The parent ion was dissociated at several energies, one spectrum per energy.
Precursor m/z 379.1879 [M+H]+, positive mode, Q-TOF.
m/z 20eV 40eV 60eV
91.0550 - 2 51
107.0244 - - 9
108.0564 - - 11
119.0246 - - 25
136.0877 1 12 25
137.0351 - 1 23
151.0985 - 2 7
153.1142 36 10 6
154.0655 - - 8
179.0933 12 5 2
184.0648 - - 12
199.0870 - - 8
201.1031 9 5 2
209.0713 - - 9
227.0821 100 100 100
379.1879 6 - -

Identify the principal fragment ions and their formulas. 227.0821 C13H11N2O2+, 179.0933 C8H11N4O+, 153.1142 C7H13N4+, 137.0351 C6H5N2O2+, 136.0877 C7H10N3+, 119.0246 C6H3N2O+, 108.0564 C5H6N3+, 91.0550 C7H7+. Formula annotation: C20H22N6O2. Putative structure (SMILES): O=C(Nc1ccc(Oc2ccc(C)cc2)nc1)N1CCC(c2nnc[nH]2)CC1. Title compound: N-[6-(4-methylphenoxy)pyridin-3-yl]-4-(4H-1,2,4-triazol-3-yl)piperidine-1-carboxamide.
